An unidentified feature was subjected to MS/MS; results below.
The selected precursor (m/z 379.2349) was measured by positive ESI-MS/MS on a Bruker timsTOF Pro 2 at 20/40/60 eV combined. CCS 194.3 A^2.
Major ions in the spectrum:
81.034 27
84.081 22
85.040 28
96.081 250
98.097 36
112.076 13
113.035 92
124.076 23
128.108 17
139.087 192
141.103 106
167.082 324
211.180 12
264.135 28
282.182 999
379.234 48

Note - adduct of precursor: [M+H]+. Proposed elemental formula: C19H30N4O4. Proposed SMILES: CC1CN(CC2CCCN2CC(=O)NC(=O)NCc2ccco2)CC(C)O1. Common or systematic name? 3-(2-{2-[(2,6-dimethylmorpholin-4-yl)methyl]pyrrolidin-1-yl}acetyl)-1-[(furan-2-yl)methyl]urea.
